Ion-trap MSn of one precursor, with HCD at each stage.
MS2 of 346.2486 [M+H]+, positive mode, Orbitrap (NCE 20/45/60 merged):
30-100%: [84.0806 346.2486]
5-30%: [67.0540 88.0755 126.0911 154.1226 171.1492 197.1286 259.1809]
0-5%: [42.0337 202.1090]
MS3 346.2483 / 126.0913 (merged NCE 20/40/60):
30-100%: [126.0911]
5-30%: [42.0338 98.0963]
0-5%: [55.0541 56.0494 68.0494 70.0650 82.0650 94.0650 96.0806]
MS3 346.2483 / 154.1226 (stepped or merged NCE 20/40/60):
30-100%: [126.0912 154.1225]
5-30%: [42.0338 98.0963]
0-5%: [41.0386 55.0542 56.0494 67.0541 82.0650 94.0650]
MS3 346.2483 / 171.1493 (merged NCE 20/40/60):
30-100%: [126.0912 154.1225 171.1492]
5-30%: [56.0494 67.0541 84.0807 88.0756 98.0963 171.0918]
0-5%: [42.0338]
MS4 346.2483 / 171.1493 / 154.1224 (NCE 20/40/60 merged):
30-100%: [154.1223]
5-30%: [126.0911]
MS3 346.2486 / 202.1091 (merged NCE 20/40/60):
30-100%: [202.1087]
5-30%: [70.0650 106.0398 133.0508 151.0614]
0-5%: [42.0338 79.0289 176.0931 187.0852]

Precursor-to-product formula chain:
C20H32N3O2+, minus C13H20N2O gives C7H12NO+
C20H32N3O2+, minus C11H16N2O gives C9H16NO+
C20H32N3O2+, minus C11H13NO gives C9H19N2O+, minus H3N gives C9H16NO+
C20H32N3O2+, minus C8H18NO gives C12H14N2O+
What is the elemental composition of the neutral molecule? C20H31N3O2. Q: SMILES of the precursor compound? c1(NC(=O)NCC2(N3CCOCC3)CCC2)ccc(C(C)(C)C)cc1.
